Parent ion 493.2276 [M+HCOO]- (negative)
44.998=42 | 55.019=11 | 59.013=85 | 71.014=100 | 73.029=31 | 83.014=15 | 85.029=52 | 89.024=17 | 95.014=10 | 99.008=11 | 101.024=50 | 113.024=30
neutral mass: 448.2308
formula: C21H36O10
precursor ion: C22H37O12-
fragments: 101.024 C4H5O3-, 85.029 C4H5O2-, 71.014 C3H3O2-, 59.013 C2H3O2-, 44.998 CHO2-
rdbe: 4
class: Lipids and lipid-like molecules > Fatty Acyls > Fatty acyl glycosides
np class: Terpenoids; Monoterpenoids; Acyclic monoterpenoids
groups: alcohol; glycoside; prenyl
smiles: C=CC(C)(CCC=C(C)C)OC1OC(COC2OCC(O)C(O)C2O)C(O)C(O)C1O
name: (R)-Linalyl beta-vicianoside
reported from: Vincetoxicum mongolicum
instrument: Orbitrap ID-X
collision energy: 60% (normalized)
